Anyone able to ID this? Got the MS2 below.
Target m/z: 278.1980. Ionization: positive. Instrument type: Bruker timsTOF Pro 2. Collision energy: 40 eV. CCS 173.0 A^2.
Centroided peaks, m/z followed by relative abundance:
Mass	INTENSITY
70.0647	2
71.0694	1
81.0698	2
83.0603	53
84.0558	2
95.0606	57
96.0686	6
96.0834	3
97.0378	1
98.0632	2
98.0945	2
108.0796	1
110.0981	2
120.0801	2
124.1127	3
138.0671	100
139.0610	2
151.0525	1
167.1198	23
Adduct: [M+H]+
Neutral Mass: 277.1903
Precursor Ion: C14H24N5O+
Fragments: 167.1198 C9H15N2O+; 138.0671 C6H8N3O+; 96.0686 C5H8N2+; 95.0606 C5H7N2+; 83.0603 C4H7N2+
Formula: C14H23N5O
Rdbe: 6
Groups: tertiary amine, urea, pyrrolidine, imidazole
Smiles: CN1CCC2(CCN(C(=O)NCc3cncn3C)C2)C1
Name: 7-methyl-N-[(1-methyl-1H-imidazol-5-yl)methyl]-2,7-diazaspiro[4.4]nonane-2-carboxamide
